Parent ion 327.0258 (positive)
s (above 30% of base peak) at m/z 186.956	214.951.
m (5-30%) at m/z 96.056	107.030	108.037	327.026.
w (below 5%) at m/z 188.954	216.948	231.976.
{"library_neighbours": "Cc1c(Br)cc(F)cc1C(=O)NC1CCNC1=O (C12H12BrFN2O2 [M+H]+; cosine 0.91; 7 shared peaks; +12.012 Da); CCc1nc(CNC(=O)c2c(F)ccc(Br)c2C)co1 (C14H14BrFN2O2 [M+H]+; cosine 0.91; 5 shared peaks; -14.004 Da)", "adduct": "[M+H]+", "formula": "C12H12BrFN4O", "fragments": "214.951 C8H5BrFO+; 186.956 C7H5BrF+; 108.037 C7H5F+; 107.030 C7H4F+; 96.056 C4H6N3+", "rdbe": "8", "smiles": "C(=O)(NC(C)c1nc[nH]n1)c1cc(F)cc(Br)c1C", "instrument": "Bruker timsTOF Pro 2", "collision_energy": "20/40/60 eV combined", "ccs": "167.3"}
